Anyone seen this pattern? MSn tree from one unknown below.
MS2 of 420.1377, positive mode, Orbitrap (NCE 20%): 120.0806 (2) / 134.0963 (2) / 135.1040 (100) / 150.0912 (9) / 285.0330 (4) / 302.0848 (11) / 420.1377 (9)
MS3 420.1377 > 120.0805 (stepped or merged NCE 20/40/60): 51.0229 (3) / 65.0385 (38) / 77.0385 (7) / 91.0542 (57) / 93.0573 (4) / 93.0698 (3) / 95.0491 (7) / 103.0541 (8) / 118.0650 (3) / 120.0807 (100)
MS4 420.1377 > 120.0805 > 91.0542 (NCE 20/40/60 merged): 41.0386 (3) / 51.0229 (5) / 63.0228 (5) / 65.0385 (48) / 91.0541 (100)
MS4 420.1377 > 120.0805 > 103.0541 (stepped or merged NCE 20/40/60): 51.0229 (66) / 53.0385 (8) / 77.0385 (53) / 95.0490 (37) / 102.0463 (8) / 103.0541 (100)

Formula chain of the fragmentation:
C23H22N3O3S+ -(C15H12N2O3S)-> C8H10N+ -(CH3N)-> C7H7+
C23H22N3O3S+ -(C15H12N2O3S)-> C8H10N+ -(H3N)-> C8H7+
adduct: [M+H]+
formula: C23H21N3O3S
smiles: CCc1ccccc1N(C)S(=O)(=O)c1ccccc1-c1nc(-c2ccccc2)no1
name: N-(2-ETHYLPHENYL)-N-METHYL-2-(3-PHENYL-1,2,4-OXADIAZOL-5-YL)BENZENE-1-SULFONAMIDE
